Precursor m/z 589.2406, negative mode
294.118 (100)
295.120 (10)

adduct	[2M-H]-
neutral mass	295.1242
formula	C15H21NO3S
instrument	Bruker timsTOF Pro 2
collision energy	20 eV
ccs	238.7
